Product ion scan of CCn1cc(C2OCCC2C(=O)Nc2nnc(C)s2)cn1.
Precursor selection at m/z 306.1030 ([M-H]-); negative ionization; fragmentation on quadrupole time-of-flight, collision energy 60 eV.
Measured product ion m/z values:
moderate, 5-30%	95.0614 [C5H7N2-],107.0608 [C6H7N2-],123.0564 [C6H7N2O-],135.0924 [C8H11N2-],205.0732,217.0740
intense, >30%	137.0721 [C7H9N2O-],233.1043
